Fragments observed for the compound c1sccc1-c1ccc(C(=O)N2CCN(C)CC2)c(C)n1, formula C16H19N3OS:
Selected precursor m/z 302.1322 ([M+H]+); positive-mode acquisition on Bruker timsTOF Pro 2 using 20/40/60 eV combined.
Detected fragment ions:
202.033		100.0
147.027		28.0
140.050		25.0
174.038		20.8
159.014		5.7
173.030		5.7
CCS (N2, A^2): 182.1
